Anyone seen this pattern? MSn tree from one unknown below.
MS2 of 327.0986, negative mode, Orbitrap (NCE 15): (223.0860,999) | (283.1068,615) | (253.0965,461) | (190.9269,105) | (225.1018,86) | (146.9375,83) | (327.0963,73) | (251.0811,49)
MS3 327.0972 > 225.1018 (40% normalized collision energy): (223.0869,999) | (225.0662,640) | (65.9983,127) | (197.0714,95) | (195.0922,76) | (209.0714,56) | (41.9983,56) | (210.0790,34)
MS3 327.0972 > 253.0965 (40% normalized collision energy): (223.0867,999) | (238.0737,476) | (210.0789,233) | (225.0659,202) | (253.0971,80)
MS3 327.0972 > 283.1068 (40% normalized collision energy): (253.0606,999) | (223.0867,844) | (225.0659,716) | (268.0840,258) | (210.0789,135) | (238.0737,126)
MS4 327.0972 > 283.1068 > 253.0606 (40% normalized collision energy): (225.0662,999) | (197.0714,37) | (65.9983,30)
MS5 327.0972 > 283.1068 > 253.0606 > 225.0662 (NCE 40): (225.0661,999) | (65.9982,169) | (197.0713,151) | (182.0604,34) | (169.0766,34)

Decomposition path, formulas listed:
C17H15N2O5- -(C3H2O4)-> C14H13N2O-
C17H15N2O5- -(C2H2O3)-> C15H13N2O2-
C17H15N2O5- -(CO2)-> C16H15N2O3- -(C2H6)-> C14H9N2O3- -(CO)-> C13H9N2O2-
Precursor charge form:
[M-H]-
Write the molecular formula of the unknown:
C17H16N2O5
In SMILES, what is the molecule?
COc1cc2nc(O)c3c(C)nc(C)c(C(=O)O)c3c2cc1OC
